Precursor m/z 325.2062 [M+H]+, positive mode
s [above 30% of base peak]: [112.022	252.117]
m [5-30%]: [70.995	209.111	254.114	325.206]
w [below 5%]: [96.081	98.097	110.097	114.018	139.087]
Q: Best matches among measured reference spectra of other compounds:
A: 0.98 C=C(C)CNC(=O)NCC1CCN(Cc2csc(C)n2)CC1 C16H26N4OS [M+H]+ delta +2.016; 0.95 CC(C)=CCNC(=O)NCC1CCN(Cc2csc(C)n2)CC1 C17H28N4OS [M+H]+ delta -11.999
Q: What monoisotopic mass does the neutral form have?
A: 324.1984
Q: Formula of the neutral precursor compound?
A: C16H28N4OS
Q: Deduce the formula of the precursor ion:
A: C16H29N4OS+
Q: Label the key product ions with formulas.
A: 252.117 C12H18N3OS+; 209.111 C11H17N2S+; 112.022 C5H6NS+
Q: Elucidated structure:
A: Cc1nc(CN2CCC(CNC(=O)NC(C)(C)C)CC2)cs1
Q: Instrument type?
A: Bruker timsTOF Pro 2
Q: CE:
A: stepped 20/40/60 eV
Q: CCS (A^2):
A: 178.5
